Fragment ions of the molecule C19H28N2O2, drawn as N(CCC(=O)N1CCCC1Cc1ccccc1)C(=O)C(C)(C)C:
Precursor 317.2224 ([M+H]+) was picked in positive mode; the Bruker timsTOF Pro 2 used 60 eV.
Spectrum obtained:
Major: 91.0547 [C7H7+], 117.0702 [C9H9+]. Moderate: 145.1018 [C11H13+], 115.0548 [C9H7+], 105.0704 [C8H9+], 130.0783 [C10H10+], 162.1288 [C11H16N+]. Minor: 143.0860 [C11H11+].
